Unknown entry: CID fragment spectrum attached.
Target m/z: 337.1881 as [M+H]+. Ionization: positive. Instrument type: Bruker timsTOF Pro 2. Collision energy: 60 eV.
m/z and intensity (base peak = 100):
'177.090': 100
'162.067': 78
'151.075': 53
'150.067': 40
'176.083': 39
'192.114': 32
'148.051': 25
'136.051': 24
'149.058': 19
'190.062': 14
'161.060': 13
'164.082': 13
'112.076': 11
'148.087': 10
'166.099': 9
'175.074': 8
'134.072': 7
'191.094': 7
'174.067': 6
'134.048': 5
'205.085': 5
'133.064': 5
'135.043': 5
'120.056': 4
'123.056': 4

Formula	C16H24N4O4
Name	N-[2-(4-acetylpiperazin-1-yl)-6-methoxypyridin-3-yl]-2-methoxypropanamide
Smiles	C(=O)(Nc1ccc(OC)nc1N1CCN(C(C)=O)CC1)C(C)OC
